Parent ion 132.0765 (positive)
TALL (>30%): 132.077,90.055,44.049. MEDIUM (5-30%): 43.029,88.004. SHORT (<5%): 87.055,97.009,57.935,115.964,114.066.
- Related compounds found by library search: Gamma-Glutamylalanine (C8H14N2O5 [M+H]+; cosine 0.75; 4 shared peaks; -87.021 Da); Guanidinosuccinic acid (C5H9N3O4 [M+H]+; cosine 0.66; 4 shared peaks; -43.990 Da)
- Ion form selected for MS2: [M+H]+
- Deduce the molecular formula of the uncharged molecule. C4H9N3O2
- Fragmentation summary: 90.055 C3H8NO2+; 87.055 C3H7N2O+; 44.049 C2H6N+; 43.029 CH3N2+
- Class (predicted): Organic acids and derivatives > Carboxylic acids and derivatives > Amino acids, peptides, and analogues
- Does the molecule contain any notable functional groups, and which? carboxylic acid; guanidine
- SMILES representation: CN(CC(=O)O)C(=N)N
- Compound: creatine
- Anyone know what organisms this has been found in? Homo sapiens, Mus musculus
- Which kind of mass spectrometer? Orbitrap ID-X
- CE: stepped or merged NCE 15/20/30/60
